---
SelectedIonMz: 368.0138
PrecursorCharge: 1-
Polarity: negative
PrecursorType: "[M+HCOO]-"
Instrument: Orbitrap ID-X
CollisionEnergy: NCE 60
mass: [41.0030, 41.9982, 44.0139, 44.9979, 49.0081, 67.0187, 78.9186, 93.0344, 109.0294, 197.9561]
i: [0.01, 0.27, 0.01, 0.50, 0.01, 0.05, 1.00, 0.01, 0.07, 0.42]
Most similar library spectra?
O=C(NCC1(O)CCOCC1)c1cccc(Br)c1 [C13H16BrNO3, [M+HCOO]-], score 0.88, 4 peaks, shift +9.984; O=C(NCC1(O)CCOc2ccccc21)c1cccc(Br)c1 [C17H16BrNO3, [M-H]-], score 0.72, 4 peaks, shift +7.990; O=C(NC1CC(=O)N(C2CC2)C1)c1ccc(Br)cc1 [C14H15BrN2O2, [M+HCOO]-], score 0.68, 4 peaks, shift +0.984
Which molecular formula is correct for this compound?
C14H14BrNO3
Major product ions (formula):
197.9561 C7H5BrNO-; 78.9186 Br-; 41.9982 CNO-
Double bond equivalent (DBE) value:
8
Structure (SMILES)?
O=C(NCCC(O)c1ccoc1)c1cccc(Br)c1
